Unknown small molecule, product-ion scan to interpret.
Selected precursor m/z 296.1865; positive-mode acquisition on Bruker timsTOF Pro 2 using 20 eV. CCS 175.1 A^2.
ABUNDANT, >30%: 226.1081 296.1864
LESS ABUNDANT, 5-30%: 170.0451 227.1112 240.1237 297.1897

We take [M+H]+, so the intact neutral weighs 296.1865 - 1.0073 = 295.1792 Da.
Candidates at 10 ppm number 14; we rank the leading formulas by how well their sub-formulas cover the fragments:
C16H25NO4 +2.9 ppm, 84%
C14H27F2NOS +3.7 ppm, 84%
C9H25N7O2S +0.6 ppm, 62%
Candidate C16H25NO4 preferred (+2.9 ppm, RDBE 5); candidates such as C14H27F2NOS achieve the same coverage only with more heteroatom kinds.
Main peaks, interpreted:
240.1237 C12H18NO4+, loss of butene (C4H8)
226.1081 C11H16NO4+, loss of C5H10
170.0451 C7H8NO4+, loss of C9H18
The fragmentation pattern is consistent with OC(=O)c1oc(C(=O)N(CC(C)C)CC(C)(C)C)cc1C, formula C16H25NO4.
